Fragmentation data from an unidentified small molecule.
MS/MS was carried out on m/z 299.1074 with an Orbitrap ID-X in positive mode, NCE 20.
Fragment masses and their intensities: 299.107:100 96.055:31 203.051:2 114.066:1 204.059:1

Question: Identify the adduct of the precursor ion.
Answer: [M+H]+
Question: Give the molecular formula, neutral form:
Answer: C14H14N6S
Question: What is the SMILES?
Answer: Cc1cc(SCc2cnn(C)n2)nc(-c2ccccn2)n1
